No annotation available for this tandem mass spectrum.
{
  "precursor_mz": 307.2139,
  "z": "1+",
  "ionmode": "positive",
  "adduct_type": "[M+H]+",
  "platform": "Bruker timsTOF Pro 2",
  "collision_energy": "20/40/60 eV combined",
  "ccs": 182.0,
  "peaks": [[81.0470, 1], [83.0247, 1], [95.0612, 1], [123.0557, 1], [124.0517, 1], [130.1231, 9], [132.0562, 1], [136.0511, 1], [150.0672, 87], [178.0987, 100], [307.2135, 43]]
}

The [M+H]+ assignment implies a neutral mass of 307.2139 - 1.0073 = 306.2066 Da.
Even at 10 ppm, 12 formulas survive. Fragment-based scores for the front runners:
C13H27FN4O3 -0.3 ppm, 99%
C9H26N10S +1.2 ppm, 99%
C16H26N4O2 +3.4 ppm, 99%
C11H27ClN8 +6.2 ppm, 98%
Spectrum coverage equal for C16H26N4O2 and C9H26N10S. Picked C16H26N4O2, +3.4 ppm, RDBE 6.
Fragment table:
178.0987 C9H12N3O+, loss of C7H15NO
150.0672 C7H8N3O+, loss of C9H19NO
130.1231 C7H16NO+, loss of C9H11N3O
Best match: CCC1(C)CN(C(=O)Nc2cc(C3CCC3)nn2C)CCO1 [C16H26N4O2]
